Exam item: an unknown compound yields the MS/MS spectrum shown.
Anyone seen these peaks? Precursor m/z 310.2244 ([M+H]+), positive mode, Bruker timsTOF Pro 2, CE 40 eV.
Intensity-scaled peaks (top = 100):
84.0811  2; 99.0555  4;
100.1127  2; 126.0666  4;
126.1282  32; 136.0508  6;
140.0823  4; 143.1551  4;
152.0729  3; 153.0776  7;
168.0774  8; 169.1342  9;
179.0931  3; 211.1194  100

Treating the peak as [M+H]+ leaves a neutral of 310.2244 - 1.0073 = 309.2171 Da.
8 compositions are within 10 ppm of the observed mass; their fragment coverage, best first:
C15H27N5O2 +2.1 ppm, 100%
C10H28ClN9 +4.9 ppm, 83%
C13H32N3O3P -3.3 ppm, 75%
The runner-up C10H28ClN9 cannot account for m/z 169.1342, which C15H27N5O2 explains as C9H17N2O+.
Result: C15H27N5O2 explains the most MS/MS signal at +2.1 ppm, RDBE 5.
Peak-by-peak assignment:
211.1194 C9H15N4O2+, loss of C6H13N
169.1342 C9H17N2O+, loss of C6H11N3O
168.0774 C7H10N3O2+, loss of C8H18N2
153.0776 C6H9N4O+, loss of C9H19NO
140.0823 C6H10N3O+, loss of C9H18N2O
136.0508 C6H6N3O+, loss of C9H22N2O
126.1282 C8H16N+, loss of C7H12N4O2
Putative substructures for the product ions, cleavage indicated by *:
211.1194 *CCNC(=O)Nc1cnn(CCOC)c1
169.1342 *C(=O)NCCN1CCC(C)CC1
168.0774 *C(=O)Nc1cnn(CCOC)c1
140.0823 *Nc1cnn(CCOC)c1
Record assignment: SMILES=COCCn1cc(NC(=O)NCCN2CCC(C)CC2)cn1; formula=C15H27N5O2
